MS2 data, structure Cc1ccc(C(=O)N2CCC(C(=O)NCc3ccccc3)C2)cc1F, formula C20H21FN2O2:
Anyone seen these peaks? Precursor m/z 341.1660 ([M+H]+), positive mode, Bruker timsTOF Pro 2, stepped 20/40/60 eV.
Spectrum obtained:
• 83.0303; 0.07
• 91.0553; 0.22
• 109.0456; 0.50
• 137.0408; 1.00
• 187.1237; 0.10
• 234.0933; 0.05
• 341.1672; 0.51
